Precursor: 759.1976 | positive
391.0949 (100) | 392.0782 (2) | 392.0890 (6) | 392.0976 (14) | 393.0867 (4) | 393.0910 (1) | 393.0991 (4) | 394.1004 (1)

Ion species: [2M+Na]+
Formula: C16H20N2O6S
Instrument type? Bruker timsTOF Pro 2
Energy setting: 40 eV
CCS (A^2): 256.1
